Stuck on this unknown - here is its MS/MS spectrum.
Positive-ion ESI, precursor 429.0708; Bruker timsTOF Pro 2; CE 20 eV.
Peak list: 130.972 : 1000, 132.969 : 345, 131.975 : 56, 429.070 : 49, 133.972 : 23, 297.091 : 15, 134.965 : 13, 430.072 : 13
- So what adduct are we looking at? [M+H]+
- Annotated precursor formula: C18H22ClN2O4S2+
- Elemental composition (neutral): C18H21ClN2O4S2
- Hydrogen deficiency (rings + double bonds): 9
- Groups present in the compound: ester, tertiary amine, sulfonamide, benzene ring, piperazine, thiophene, aryl chloride
- Can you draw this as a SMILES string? CCOC(=O)c1ccc(S(=O)(=O)N2CCN(Cc3ccc(Cl)s3)CC2)cc1
